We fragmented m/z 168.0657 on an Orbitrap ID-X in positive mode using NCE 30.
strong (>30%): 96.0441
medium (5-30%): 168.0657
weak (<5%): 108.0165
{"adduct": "[M+H]+", "formula": "C8H9NO3", "fragments": "96.0441 C5H6NO+", "smiles": "CC(Oc1cccnc1)C(=O)O"}
